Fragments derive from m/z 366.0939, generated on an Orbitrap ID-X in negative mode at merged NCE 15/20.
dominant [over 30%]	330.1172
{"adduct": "[M+Cl]-", "formula": "C16H15F2N5O", "neutral_losses": "ClH (hydrogen chloride) to 330.1172", "smiles": "Cn1nc(-c2ccccc2)c2c(NC(=O)C3CC3C(F)F)[nH]nc21"}
